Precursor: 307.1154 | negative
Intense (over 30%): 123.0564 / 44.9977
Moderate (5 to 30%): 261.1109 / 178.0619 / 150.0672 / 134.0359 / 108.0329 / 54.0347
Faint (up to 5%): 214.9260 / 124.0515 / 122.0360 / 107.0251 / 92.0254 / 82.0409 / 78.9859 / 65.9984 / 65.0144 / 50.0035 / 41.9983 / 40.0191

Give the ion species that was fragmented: [M+HCOO]-
Which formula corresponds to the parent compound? C11H14N6O2
Hydrogen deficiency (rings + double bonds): 8
What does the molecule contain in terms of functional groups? alcohol, methoxy, pyrimidine
Output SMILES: COc1ccnc(N2CC(O)(c3cnnn3C)C2)n1
Instrument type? Orbitrap ID-X, MSn scans merged into one pseudo-MS2
Energy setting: NCE 15/20/40/60 merged
